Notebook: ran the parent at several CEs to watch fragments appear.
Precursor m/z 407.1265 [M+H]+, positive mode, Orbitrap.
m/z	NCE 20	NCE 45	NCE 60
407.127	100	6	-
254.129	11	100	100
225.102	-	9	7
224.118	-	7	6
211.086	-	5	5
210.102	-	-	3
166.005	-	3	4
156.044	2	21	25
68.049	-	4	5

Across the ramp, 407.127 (C22H20ClN4O2+) is the base peak at the low end and 254.129 (C15H16N3O+) at the high end.
fragments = 254.129 C15H16N3O+, 156.044 C10H6NO+
formula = C22H19ClN4O2
smiles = CN(C(=O)c1ccc2ncccc2c1)C1CN(Cc2noc3ccc(Cl)cc23)C1
